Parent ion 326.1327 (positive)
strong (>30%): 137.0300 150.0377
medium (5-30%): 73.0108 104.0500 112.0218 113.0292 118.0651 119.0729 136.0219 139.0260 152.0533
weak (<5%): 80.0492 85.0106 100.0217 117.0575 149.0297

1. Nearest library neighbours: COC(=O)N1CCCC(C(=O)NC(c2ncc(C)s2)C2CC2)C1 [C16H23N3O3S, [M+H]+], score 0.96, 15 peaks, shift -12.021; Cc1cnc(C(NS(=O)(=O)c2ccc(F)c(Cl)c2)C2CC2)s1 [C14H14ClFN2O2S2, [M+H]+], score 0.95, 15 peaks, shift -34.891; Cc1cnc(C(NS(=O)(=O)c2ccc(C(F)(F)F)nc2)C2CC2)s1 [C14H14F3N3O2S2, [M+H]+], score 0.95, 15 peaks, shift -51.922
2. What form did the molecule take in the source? [M+H]+
3. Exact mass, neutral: 325.1249
4. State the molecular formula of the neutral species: C18H19N3OS
5. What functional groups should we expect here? amide, nitrile, benzene ring, thiazole
6. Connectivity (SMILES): Cc1cnc(C(NC(=O)CCc2ccc(C#N)cc2)C2CC2)s1
7. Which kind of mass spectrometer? Bruker timsTOF Pro 2
8. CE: 60 eV
9. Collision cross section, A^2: 171.9
